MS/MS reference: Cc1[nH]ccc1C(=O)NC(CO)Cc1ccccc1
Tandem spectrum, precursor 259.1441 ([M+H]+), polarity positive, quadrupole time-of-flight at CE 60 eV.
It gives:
MZ	I(rel)
80.0502	13
91.0548	10
108.0453	100
Ion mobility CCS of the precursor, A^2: 158.8
